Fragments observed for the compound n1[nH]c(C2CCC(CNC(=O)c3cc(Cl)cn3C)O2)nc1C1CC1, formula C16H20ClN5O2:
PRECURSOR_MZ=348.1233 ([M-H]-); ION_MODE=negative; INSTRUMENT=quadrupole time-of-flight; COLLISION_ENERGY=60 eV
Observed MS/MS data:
- Tall (>30%): 148.0881 [C8H10N3-]
- Medium (5-30%): 114.0112 [C5H5ClN-], 121.0643, 147.0799
- Short (<5%): 106.0413 [C5H4N3-], 108.0553 [C5H6N3-], 122.0720 [C6H8N3-], 134.0717 [C7H8N3-], 136.0516 [C6H6N3O-]
CCS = 183.4
